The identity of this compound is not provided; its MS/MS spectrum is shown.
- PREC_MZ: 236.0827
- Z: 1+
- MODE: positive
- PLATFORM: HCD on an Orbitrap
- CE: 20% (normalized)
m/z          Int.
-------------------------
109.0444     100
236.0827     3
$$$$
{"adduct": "[M+H]+", "formula": "C11H10FN3O2", "smiles": "Cc1c(C(=O)O)nnn1Cc1ccc(F)cc1"}
